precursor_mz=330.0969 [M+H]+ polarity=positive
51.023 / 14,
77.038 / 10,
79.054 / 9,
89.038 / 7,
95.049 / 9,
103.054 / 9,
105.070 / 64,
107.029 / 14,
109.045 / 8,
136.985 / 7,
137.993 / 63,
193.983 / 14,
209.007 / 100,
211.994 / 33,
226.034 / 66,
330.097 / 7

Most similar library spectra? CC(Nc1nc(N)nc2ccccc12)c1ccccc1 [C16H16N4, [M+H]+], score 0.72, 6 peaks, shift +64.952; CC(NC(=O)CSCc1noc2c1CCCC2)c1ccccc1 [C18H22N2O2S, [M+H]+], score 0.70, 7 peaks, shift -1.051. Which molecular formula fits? C18H16FNO2S. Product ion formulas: 226.034 C10H9FNO2S+, 209.007 C10H6FO2S+, 193.983 C9H3FO2S+, 137.993 C7H3FS+, 105.070 C8H9+, 103.054 C8H7+, 79.054 C6H7+, 77.038 C6H5+. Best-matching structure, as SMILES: COc1c(C(=O)NC(C)c2ccccc2)sc2cccc(F)c12. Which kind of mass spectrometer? Orbitrap ID-X, MSn scans merged into one pseudo-MS2. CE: merged NCE 20/30/40/60.
